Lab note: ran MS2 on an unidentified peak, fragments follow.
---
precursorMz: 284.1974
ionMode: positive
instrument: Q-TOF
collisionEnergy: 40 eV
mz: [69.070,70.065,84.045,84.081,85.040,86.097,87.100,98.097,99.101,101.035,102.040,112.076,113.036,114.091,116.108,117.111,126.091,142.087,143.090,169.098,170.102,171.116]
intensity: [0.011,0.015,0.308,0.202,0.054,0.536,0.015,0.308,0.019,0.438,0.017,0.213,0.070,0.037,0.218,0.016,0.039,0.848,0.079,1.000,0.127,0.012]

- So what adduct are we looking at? [M+H]+
- Formula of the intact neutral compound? C14H25N3O3
- Suggested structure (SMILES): C1CCCN(C(=O)CNC(=O)N2CC(C)OC(C)C2)C1
